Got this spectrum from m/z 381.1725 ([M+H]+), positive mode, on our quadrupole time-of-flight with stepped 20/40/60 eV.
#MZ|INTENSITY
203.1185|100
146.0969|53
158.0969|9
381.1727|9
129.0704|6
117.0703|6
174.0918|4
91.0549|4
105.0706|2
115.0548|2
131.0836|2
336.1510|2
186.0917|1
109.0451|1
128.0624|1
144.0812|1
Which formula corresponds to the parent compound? C21H21FN4O2. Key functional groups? amide; tertiary amine; benzene ring; pyrrolidine; aryl fluoride. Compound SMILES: NC(=O)C1(c2ccccc2)CCN(Cc2nc(Cc3cccc(F)c3)no2)C1.
